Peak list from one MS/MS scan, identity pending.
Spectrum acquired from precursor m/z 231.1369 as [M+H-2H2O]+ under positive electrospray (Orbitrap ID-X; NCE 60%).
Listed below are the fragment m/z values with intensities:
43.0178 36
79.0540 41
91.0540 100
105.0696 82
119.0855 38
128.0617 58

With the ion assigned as [M+H-2H2O]+, the free molecule has mass 231.1369 + 35.0139 = 266.1508.
Searched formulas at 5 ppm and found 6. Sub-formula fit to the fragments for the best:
C9H23N4O3P -0.1 ppm, 100%
C10H23ClN4O2 -0.8 ppm, 12%
C8H19FN6O3 +1.8 ppm, 100%
C15H22O4 -4.0 ppm, 100%
Equal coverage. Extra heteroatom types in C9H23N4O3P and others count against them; C15H22O4 stands (-4.0 ppm, RDBE 5).
Fragments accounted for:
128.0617 C10H8+, loss of C5H11O2
119.0855 C9H11+, loss of C6H8O2
105.0696 C8H9+, loss of C7H10O2
91.0540 C7H7+, loss of C8H12O2
79.0540 C6H7+, loss of C9H12O2
43.0178 C2H3O+, loss of C13H16O
Identity: Zedoalactone c, C15H22O4, structure CC1=C2CC3C(CCC3(C)O)C(C)(O)CC2OC1=O.
Compound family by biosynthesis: Terpenoids; Sesquiterpenoids; Guaiane sesquiterpenoids
